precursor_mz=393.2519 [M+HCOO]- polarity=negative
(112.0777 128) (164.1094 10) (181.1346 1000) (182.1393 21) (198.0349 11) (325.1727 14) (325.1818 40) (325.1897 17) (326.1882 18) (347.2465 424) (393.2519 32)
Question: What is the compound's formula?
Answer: C19H32N4O2
Question: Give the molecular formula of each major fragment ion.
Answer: 347.2465 C19H31N4O2-, 181.1346 C10H17N2O-, 112.0777 C6H10NO-
Question: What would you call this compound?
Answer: N3-(cyclopropylmethyl)-N1-[(1-cyclopropylpyrrolidin-3-yl)methyl]piperidine-1,3-dicarboxamide
Question: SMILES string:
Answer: N1(C2CC2)CCC(CNC(=O)N2CCCC(C(=O)NCC3CC3)C2)C1
Question: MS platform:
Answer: Bruker timsTOF Pro 2
Question: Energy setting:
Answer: stepped 20/40/60 eV
Question: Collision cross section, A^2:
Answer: 201.2
